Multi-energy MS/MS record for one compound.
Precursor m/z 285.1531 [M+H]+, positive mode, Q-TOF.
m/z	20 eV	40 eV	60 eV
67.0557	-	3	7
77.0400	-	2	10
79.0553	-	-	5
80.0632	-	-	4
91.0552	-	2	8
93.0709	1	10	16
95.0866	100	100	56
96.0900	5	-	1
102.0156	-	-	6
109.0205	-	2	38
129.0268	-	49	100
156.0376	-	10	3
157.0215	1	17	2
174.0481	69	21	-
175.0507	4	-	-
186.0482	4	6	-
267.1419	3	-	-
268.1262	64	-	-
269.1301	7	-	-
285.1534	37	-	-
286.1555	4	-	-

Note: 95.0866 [C7H11+] is the top peak at low CE, replaced by 129.0268 [C5H3F2N2+] once the energy is high.
- What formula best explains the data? C13H18F2N4O
- Best-matching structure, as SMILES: c1nc(C(=O)NCC2(N)CCCCC2)cc(C(F)F)n1
